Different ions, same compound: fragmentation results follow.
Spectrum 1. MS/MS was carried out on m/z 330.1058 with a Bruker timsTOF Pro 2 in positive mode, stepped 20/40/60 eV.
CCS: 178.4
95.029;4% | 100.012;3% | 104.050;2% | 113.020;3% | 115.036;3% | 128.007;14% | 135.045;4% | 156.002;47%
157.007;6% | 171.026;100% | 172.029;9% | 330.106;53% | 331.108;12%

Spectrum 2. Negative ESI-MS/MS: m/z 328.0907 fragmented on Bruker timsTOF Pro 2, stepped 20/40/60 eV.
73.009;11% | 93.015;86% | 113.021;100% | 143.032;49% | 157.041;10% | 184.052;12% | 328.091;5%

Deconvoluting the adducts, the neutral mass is 329.0985 from 330.1058 as [M+H]+; 329.0980 from 328.0907 as [M-H]-.
Question: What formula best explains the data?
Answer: C17H13F2N3O2
Question: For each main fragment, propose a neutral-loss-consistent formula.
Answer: from the [M-H]- precursor, 184.052 C10H6N3O-, 143.032 C7H5F2O-, 113.021 C6H3F2-
Question: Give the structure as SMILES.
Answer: COc1c(F)ccc(F)c1C(=O)Nc1cnn(-c2ccccc2)c1
